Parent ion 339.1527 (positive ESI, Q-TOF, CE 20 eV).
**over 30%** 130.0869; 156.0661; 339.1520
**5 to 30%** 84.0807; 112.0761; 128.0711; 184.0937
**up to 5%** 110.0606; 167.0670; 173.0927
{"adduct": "[M+H]+", "formula": "C17H20F2N2O3", "fragments": "184.0937 C10H12F2N+, 156.0661 C7H10NO3+, 130.0869 C6H12NO2+, 128.0711 C6H10NO2+, 112.0761 C6H10NO+", "diagnostic_ions": "84.0807 = tetrahydropyridinium (piperidine type)", "groups": "carboxylic acid; urea; benzene ring; piperidine; aryl fluoride", "smiles": "N1(C(=O)NCC2(c3ccc(F)cc3F)CC2)CCC(C(=O)O)CC1"}
